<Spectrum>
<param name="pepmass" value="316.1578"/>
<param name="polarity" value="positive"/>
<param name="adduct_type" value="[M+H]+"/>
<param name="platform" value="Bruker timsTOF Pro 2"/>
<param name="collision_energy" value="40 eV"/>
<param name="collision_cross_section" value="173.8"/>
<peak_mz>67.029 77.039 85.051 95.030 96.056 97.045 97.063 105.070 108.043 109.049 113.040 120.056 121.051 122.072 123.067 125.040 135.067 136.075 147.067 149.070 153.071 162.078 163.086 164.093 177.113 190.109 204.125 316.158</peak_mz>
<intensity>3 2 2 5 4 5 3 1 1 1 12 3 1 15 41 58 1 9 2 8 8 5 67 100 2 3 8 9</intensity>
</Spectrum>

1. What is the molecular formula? C16H18FN5O
2. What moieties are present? benzene ring, pyrimidine, aryl fluoride
3. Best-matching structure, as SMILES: c1(CC)cc(NC(C)COc2cccc(F)c2)n2ncnc2n1
